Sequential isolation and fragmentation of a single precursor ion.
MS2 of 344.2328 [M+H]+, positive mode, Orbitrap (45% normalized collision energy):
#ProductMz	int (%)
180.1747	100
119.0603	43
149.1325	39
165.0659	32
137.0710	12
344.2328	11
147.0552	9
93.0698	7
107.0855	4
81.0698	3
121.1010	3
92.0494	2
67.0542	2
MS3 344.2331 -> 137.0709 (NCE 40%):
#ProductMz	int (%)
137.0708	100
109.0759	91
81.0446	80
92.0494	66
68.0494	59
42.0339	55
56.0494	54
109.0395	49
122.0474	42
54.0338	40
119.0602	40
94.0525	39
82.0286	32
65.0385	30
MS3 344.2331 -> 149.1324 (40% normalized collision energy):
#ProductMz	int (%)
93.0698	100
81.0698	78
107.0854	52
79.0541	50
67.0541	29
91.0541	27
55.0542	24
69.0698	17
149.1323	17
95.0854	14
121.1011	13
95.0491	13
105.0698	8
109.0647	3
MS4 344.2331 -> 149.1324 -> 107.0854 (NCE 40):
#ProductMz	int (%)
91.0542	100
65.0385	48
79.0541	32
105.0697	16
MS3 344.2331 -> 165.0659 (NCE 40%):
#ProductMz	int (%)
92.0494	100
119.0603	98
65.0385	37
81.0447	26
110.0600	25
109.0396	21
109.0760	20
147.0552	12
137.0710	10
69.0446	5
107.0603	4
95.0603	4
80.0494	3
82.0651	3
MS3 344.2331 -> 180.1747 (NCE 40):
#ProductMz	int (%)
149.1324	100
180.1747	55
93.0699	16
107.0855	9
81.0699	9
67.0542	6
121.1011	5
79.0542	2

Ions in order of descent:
C20H30N3O2+ -(C13H21NO)-> C7H9N2O+
C20H30N3O2+ -(C9H13N3O2)-> C11H17+ -(C3H6)-> C8H11+
C20H30N3O2+ -(C12H21N)-> C8H9N2O2+
C20H30N3O2+ -(C8H8N2O2)-> C12H22N+
FORMULA: C20H29N3O2
SMILES: CN(CC12CC3CC(CC(C3)C1)C2)C(=O)c1cn[nH]c1C1CCOC1
